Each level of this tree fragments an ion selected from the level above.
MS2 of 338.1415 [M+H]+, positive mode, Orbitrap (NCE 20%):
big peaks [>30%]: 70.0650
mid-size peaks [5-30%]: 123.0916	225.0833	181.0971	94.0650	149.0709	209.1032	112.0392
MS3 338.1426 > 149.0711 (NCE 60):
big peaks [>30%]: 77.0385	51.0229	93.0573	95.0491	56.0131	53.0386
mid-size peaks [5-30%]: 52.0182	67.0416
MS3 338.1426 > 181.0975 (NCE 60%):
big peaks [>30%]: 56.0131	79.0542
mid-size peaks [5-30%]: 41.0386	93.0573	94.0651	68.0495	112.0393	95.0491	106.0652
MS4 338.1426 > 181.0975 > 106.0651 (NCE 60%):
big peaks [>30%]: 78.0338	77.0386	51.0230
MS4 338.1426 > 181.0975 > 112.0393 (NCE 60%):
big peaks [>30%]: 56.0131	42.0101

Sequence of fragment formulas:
C15H18F2N5O2+ -(C7H9F2N3O)-> C8H9N2O+
formula	C15H17F2N5O2
smiles	COCc1cn(C2CCN(C(=O)Nc3c(F)cccc3F)C2)nn1
